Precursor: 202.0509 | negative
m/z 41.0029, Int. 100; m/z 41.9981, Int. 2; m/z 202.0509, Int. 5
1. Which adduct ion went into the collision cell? [M-H]-
2. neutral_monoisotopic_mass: 203.0582
3. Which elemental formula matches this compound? C11H9NO3
4. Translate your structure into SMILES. Cc1ccc(-c2cc(C(=O)O)on2)cc1
5. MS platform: Orbitrap ID-X
6. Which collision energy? NCE 15/20/60 merged
